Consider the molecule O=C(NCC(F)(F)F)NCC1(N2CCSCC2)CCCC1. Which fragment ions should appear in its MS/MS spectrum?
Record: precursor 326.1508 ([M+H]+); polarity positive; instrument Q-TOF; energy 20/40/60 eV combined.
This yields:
mz: 76.0220; 79.0546; 81.0702; 98.0968; 104.0532; 155.0432; 223.1057; 326.1515
relative abundance: 99; 94; 355; 525; 472; 67; 794; 999
Collision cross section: 168.9
